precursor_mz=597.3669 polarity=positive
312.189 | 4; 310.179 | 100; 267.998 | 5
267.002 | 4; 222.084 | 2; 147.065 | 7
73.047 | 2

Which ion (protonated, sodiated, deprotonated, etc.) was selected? [2M+Na]+
From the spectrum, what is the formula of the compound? C18H25NO2
Q: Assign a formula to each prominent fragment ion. 310.179 C18H25NNaO2+
Predicted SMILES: Cc1ccc(CCC(=O)N2CCC(O)C23CCCC3)cc1
Instrument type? Bruker timsTOF Pro 2
CE: 60 eV
Collision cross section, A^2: 231.3
